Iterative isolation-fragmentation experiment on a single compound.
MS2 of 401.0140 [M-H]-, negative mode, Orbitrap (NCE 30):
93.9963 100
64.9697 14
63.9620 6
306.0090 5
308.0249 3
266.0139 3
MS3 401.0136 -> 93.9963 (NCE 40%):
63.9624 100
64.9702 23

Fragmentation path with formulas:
C16H15Cl2N2O4S- -(C15H11Cl2NO2)-> CH4NO2S-
{"formula": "C16H16Cl2N2O4S", "smiles": "CNS(=O)(=O)c1cc(C(=O)N2CCc3c(Cl)cc(Cl)cc3C2)c(C)o1"}
